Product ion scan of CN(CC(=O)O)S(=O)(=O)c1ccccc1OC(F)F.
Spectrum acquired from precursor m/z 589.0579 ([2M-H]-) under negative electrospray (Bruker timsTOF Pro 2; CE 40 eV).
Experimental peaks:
DOMINANT [30-100%]:
86.0243 [C3H4NO2-]	206.9934 [C7H5F2O3S-]
INTERMEDIATE [5-30%]:
93.0337 [C6H5O-]	93.0382	141.0021 [C6H5O2S-]	156.9953
